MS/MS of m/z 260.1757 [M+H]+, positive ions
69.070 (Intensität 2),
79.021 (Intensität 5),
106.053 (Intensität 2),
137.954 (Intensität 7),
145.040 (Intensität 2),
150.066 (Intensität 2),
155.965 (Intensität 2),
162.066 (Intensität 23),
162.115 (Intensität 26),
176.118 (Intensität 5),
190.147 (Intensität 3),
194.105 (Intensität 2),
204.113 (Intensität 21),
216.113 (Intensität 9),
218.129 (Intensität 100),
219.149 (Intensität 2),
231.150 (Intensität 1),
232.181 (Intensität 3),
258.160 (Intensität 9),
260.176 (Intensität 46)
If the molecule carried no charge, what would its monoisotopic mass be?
259.1685
Candidate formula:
C15H21N3O
Key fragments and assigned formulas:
218.129 C12H16N3O+, 162.115 C10H14N2+, 162.066 C8H8N3O+
Structure, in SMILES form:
CC1CN(C(=O)c2ccnc(N3CCC(C)C3)c2)C1
Instrument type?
Orbitrap ID-X
Collision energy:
NCE 45
